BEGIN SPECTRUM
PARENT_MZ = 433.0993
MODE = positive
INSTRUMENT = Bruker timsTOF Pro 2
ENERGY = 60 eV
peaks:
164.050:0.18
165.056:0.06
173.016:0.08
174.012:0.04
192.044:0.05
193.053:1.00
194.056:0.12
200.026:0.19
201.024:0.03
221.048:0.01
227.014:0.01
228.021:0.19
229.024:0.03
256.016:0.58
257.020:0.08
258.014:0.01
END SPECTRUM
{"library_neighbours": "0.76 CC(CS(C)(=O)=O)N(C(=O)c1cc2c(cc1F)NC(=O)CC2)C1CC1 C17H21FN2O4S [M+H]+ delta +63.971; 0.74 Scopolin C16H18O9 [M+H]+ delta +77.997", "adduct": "[M+H]+", "neutral_mass": "432.0911", "formula": "C21H21ClN2O4S", "precursor_ion": "C21H22ClN2O4S+", "groups": "amide; sulfone; nitrile; benzene ring; piperidine; aryl chloride", "smiles": "CS(=O)(=O)CC1CCCN(C(=O)c2cccc(Oc3cccc(Cl)c3C#N)c2)C1"}
